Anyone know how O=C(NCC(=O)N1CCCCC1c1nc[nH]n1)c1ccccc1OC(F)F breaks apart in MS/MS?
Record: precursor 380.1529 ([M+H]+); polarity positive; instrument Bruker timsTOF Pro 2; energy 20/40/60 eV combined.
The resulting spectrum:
153.114 100;
171.026 68;
84.082 30;
123.025 18;
228.048 11;
95.030 10;
200.053 6;
70.041 4;
380.154 4;
193.109 3;
121.030 2
